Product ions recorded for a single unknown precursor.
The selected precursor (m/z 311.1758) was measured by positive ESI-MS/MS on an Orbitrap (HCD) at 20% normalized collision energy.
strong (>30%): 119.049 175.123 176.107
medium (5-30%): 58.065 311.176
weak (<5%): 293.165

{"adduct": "[M+H]+", "neutral_losses": "H2O (water) to 293.165", "formula": "C19H22N2O2", "groups": "amide; benzene ring", "smiles": "Cc1cccc(C(=O)NCC(C)NC(=O)c2cccc(C)c2)c1"}
